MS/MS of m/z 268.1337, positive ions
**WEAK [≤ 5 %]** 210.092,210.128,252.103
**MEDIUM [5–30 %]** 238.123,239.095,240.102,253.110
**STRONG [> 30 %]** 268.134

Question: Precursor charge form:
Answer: [M+H]+
Question: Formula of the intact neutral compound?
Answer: C17H17NO2
Question: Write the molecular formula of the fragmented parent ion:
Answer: C17H18NO2+
Question: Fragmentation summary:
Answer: 253.110 C16H15NO2+, 240.102 C15H14NO2+, 239.095 C15H13NO2+, 238.123 C16H16NO+
Question: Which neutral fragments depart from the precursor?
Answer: CH3 (a methyl radical) to 253.110, C2H4 (ethylene) to 240.102, CH2O (formaldehyde) to 238.123
Question: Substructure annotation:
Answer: aniline nitrogen; benzene ring
Question: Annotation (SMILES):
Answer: CCc1cccc2c1N(C)Cc1cc3c(cc1-2)OCO3
Question: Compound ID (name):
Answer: HLY78
Question: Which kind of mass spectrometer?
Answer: Orbitrap ID-X
Question: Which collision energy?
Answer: NCE 20
